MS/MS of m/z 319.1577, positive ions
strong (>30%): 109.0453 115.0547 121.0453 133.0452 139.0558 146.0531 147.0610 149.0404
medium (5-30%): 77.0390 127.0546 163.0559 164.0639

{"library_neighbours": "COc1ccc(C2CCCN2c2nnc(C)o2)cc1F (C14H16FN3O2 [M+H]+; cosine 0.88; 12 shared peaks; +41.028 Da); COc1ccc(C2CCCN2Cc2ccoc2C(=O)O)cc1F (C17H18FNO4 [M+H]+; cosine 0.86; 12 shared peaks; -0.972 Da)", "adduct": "[M+H]+", "candidate_formulas": "C11H22F4N4S (+0.9 ppm), C17H23N2O2P (+2.2 ppm), C10H21F3N4O4 (-3.4 ppm), C16H19FN4O2 (+3.8 ppm), C12H24F2O7 (+4.4 ppm); 36 CHNOPSFCl formulas within 10 ppm", "formula": "C16H19FN4O2", "fragments": "149.0404 C9H6FO+, 147.0610 C10H8F+, 146.0531 C10H7F+, 139.0558 C8H8FO+, 109.0453 C7H6F+", "smiles": "CCn1cc(C(=O)NC2CC(c3ccc(OC)c(F)c3)C2)nn1", "name": "1-ethyl-N-[(1r,3r)-3-(3-fluoro-4-methoxyphenyl)cyclobutyl]-1H-1,2,3-triazole-4-carboxamide", "instrument": "Bruker timsTOF Pro 2", "collision_energy": "60 eV", "ccs": "184.0"}
